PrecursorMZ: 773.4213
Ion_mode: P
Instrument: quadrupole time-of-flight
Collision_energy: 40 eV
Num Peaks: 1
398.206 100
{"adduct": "[2M+Na]+", "formula": "C20H29N3O4"}
